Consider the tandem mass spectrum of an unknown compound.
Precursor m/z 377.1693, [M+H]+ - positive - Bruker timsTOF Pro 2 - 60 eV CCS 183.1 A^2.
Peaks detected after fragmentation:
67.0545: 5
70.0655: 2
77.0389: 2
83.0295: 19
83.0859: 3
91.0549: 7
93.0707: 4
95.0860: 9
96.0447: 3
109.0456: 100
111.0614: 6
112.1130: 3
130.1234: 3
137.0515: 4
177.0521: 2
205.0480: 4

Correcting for [M+H]+, the parent compound comes out at 377.1693 - 1.0073 = 376.1620 Da.
Of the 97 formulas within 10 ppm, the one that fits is C17H23F3N2O4 (+2.7 ppm, RDBE 6).
Major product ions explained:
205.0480 C9H8F3O2+, loss of C8H16N2O2
95.0860 C7H11+, loss of C10H13F3N2O4
83.0859 C6H11+, loss of C11H13F3N2O4
67.0545 C5H7+, loss of C12H17F3N2O4
Identified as 3-(hydroxymethyl)-N-{[2-methoxy-6-(trifluoromethoxy)phenyl]methyl}-3,4-dimethylpyrrolidine-1-carboxamide (C17H23F3N2O4); SMILES: COc1cccc(OC(F)(F)F)c1CNC(=O)N1CC(C)C(C)(CO)C1
